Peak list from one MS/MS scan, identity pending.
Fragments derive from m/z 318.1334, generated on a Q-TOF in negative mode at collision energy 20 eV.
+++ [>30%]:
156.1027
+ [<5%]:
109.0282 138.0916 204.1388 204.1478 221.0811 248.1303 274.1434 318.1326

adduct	[M-H]-
formula	C17H21NO5
groups	carboxylic acid; amide; benzene ring; piperidine
name	3-[1-(2,3-dihydro-1,4-benzodioxine-2-carbonyl)piperidin-2-yl]propanoic acid
smiles	O=C(O)CCC1CCCCN1C(=O)C1COc2ccccc2O1
